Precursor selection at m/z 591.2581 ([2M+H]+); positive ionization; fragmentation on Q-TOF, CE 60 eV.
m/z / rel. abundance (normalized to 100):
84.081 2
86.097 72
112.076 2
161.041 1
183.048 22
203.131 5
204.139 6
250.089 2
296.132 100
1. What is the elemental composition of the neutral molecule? C15H21NO3S
2. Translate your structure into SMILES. CCS(=O)(=O)c1cccc(CC(=O)N2CCCCC2)c1
3. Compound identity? 2-[3-(ethanesulfonyl)phenyl]-1-(piperidin-1-yl)ethan-1-one
